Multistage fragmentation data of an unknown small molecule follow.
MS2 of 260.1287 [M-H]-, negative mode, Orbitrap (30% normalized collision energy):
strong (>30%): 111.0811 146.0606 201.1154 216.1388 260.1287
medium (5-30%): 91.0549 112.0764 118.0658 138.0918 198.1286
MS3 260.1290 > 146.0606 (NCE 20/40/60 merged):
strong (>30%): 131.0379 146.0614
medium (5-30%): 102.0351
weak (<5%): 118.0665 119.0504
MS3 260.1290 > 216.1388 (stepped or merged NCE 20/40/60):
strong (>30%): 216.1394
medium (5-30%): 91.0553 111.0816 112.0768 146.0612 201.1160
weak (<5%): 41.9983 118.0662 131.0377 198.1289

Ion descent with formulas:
C15H18NO3- -(C6H10O2)-> C9H8NO-
C15H18NO3- -(CO2)-> C14H18NO-
{"formula": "C15H19NO3", "smiles": "CN(CC(=O)O)C(=O)C1(c2ccccc2)CCCC1"}
